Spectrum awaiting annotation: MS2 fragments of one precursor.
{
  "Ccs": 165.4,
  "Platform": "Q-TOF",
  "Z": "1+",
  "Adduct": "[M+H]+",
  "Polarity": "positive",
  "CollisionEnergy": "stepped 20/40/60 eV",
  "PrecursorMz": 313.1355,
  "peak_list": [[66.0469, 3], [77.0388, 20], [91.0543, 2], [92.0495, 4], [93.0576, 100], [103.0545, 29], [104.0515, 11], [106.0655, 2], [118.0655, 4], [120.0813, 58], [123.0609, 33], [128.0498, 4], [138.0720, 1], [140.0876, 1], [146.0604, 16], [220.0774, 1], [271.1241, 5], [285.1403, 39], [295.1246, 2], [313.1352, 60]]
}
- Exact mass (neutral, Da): 312.1274
- Determine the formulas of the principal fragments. 285.1403 C17H18FN2O+; 271.1241 C16H16FN2O+; 146.0604 C9H8NO+; 123.0609 C8H8F+; 120.0813 C8H10N+; 103.0545 C8H7+; 93.0576 C6H7N+; 77.0388 C6H5+
- So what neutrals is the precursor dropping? CO (carbon monoxide) to 285.1403
- What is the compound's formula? C18H17FN2O2
- Unsaturation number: 11
- What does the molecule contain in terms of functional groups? imide, aniline nitrogen, benzene ring, aryl fluoride
- Structure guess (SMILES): O=C1CC(Nc2ccccc2)C(=O)N1CCc1ccccc1F
